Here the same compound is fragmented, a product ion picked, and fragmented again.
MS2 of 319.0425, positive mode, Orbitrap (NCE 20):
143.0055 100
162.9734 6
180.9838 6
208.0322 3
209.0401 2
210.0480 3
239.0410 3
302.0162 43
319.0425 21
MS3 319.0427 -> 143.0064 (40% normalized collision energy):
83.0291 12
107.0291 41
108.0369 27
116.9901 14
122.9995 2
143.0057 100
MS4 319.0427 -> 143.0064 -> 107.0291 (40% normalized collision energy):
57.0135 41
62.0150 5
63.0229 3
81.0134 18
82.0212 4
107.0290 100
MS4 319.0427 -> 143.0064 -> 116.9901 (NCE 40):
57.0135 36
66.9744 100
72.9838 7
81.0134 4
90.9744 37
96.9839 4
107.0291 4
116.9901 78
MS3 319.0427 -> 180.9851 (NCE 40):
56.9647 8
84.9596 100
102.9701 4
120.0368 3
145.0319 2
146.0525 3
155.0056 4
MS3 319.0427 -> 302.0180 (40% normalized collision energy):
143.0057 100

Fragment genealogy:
C11H13ClFN4O2S+ -(C4H8N4O2S)-> C7H5ClF+ -(ClH)-> C7H4F+
C11H13ClFN4O2S+ -(C4H8N4O2S)-> C7H5ClF+ -(C2H2)-> C5H3ClF+
C11H13ClFN4O2S+ -(H3N)-> C11H10ClFN3O2S+
Adduct: [M+H]+
Formula: C11H12ClFN4O2S
Smiles: NS(=O)(=O)CCc1cn(Cc2ccc(F)c(Cl)c2)nn1
